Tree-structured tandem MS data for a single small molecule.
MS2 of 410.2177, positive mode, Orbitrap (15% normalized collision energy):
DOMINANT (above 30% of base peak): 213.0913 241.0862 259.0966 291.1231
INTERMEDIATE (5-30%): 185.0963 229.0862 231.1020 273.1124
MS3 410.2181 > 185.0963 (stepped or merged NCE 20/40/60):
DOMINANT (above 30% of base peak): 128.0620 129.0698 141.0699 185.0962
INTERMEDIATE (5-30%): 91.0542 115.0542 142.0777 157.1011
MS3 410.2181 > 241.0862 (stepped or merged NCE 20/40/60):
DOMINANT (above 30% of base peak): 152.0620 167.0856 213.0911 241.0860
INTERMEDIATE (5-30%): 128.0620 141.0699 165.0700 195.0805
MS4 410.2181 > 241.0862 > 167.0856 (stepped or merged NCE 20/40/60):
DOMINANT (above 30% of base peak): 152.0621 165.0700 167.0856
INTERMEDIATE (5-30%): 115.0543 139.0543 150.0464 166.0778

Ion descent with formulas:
C21H32NO7+ -(C8H19NO6)-> C13H13O+
C21H32NO7+ -(C6H19NO4)-> C15H13O3+
1. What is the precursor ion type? [M+NH4]+
2. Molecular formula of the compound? C21H28O7
3. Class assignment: Terpene lactones
4. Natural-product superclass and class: Terpenoids / Sesquiterpenoids
5. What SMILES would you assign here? C=C1C(=O)OC2C=C(CO)CCC=C(C=O)C(OC)C(OC(=O)C(C)CC)C12
6. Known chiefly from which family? Asteraceae
